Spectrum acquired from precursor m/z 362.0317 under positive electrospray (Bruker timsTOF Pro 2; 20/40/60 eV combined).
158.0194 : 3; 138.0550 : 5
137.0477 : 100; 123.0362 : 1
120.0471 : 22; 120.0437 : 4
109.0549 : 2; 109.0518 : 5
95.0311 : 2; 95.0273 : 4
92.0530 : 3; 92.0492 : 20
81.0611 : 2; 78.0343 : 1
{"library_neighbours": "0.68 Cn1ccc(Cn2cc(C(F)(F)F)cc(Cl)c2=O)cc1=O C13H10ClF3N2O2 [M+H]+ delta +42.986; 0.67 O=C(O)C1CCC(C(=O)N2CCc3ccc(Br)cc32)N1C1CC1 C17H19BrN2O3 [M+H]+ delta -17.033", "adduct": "[M+H]+", "neutral_mass": "361.0232", "formula": "C14H10F3NO5S", "fragments": "138.0550 C7H8NO2+; 120.0437 C7H6NO+; 109.0518 C6H7NO+; 92.0492 C6H6N+", "smiles": "N(c1cccc(C(=O)O)c1)S(=O)(=O)c1ccccc1OC(F)(F)F", "name": "3-[2-(trifluoromethoxy)benzenesulfonamido]benzoic acid"}
